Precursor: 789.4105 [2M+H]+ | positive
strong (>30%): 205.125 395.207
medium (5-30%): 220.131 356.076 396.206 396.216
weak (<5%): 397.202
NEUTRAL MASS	394.2005
FORMULA	C22H26N4O3
SMILES	Cc1cc2ncc(C(=O)NC(c3ccc4c(c3)OCCCO4)C(C)C)c(C)n2n1
INSTRUMENT	Bruker timsTOF Pro 2
COLLISION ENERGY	20/40/60 eV combined
CCS	265.9
